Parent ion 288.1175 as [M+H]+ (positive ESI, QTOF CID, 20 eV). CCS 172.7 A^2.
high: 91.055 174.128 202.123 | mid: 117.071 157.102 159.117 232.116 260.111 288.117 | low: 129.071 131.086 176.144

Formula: C15H17N3OS
Smiles: O=C(c1cnns1)N1CCC(Cc2ccccc2)CC1
